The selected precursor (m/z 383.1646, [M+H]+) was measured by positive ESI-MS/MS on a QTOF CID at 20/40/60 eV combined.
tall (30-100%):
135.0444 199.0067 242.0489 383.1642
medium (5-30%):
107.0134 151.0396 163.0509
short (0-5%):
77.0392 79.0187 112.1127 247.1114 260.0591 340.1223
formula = C18H26N2O5S
groups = amide; sulfonamide; benzene ring; piperidine
smiles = CCC1CCCCN1C(=O)CN(C)S(=O)(=O)c1ccc2c(c1)OCCO2
